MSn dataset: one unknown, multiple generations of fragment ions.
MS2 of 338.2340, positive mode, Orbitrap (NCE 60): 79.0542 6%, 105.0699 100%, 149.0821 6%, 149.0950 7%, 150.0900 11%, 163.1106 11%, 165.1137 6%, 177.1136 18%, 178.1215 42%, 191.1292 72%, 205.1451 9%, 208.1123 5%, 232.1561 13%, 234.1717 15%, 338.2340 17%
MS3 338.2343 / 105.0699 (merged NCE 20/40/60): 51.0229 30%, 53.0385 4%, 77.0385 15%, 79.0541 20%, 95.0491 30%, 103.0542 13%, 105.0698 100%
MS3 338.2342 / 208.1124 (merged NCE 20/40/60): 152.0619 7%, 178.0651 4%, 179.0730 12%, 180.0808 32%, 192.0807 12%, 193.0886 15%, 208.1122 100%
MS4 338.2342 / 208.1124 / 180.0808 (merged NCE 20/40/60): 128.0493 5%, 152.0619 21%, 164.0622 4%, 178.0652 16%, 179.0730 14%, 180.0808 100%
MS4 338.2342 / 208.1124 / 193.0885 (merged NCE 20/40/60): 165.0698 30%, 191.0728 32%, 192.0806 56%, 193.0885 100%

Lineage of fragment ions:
C20H28N5+, minus C12H19N5 gives C8H9+
{"adduct": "[M+H]+", "formula": "C20H27N5", "smiles": "CC(c1ccccc1)N1CCN(c2cc(N3CCCC3)ncn2)CC1"}
